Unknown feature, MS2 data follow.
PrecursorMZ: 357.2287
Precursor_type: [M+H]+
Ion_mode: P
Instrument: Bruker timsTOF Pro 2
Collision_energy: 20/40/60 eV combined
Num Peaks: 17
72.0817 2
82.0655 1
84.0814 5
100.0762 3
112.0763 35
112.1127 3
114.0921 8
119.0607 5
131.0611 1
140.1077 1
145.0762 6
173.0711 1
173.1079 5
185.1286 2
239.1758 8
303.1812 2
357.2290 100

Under [M+H]+, neutral M equals 357.2287 - 1.0073 = 356.2214 Da.
Candidate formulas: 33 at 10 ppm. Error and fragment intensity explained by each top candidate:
C20H28N4O2 +0.6 ppm, 100%
C10H26F2N10O2 +1.7 ppm, 84%
C17H29FN4O3 -2.7 ppm, 82%
C13H25FN10O +4.9 ppm, 98%
Coverage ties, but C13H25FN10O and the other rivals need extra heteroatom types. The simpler C20H28N4O2 is right (+0.6 ppm; RDBE 9).
Major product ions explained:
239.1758 C13H23N2O2+, loss of C7H6N2
173.1079 C11H13N2+, loss of C9H16N2O2
145.0762 C9H9N2+, loss of C11H20N2O2
119.0607 C7H7N2+, loss of C13H22N2O2
114.0921 C6H12NO+, loss of C14H17N3O
112.0763 C6H10NO+, loss of C14H19N3O
84.0814 C5H10N+, loss of C15H19N3O2
Which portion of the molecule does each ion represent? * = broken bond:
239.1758 *C(C)C(=O)N(CC1CC1)CC1CN(C)CCO1
145.0762 *C(C)n1cnc2ccccc21
119.0607 *n1cnc2ccccc21
114.0921 *CC1CN(C)CCO1
What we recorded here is 2-(1H-1,3-benzodiazol-1-yl)-N-(cyclopropylmethyl)-N-[(4-methylmorpholin-2-yl)methyl]propanamide, with formula C20H28N4O2 and SMILES C(C1CC1)N(CC1CN(C)CCO1)C(=O)C(C)n1cnc2ccccc21.
